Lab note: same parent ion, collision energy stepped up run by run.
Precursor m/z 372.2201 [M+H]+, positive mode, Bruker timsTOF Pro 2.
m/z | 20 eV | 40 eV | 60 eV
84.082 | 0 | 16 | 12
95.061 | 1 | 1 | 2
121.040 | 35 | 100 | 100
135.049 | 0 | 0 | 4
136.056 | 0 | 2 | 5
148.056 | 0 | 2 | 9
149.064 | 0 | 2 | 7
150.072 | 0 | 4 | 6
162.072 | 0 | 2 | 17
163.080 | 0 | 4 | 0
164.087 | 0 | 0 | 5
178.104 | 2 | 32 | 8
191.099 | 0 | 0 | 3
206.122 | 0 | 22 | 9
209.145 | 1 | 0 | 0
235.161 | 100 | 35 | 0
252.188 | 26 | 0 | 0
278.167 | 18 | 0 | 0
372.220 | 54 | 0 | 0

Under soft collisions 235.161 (C14H20FN2+) leads; under hard collisions 121.040 (C6H5N2O+) leads.
FORMULA	C20H26FN5O
NAME	3-{1-[2-(4-ethylpiperazin-1-yl)-5-fluorophenyl]ethyl}-1-(pyridin-3-yl)urea
SMILES	CCN1CCN(c2ccc(F)cc2C(C)NC(=O)Nc2cccnc2)CC1
